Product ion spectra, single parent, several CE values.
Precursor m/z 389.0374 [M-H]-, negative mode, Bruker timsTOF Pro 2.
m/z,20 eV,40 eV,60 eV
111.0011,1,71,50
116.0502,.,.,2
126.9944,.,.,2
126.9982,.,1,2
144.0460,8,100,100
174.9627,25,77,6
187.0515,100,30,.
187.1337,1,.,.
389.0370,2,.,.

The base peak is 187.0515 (C10H7N2O2-) when the collision energy is low and 144.0460 (C9H6NO-) when it is high.
formula	C18H15ClN2O4S
smiles	N(CCS(=O)(=O)c1ccc(Cl)cc1)C(=O)c1cc2ccccc2c(=O)[nH]1
